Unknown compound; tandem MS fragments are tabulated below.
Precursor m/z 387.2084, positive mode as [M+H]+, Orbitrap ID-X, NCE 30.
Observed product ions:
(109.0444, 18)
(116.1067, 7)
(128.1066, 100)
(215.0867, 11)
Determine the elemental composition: C22H27FN2O3
Can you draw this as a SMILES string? CC(C)(C(=O)NCc1ccc(OCc2cccc(F)c2)cc1)N1CCOCC1
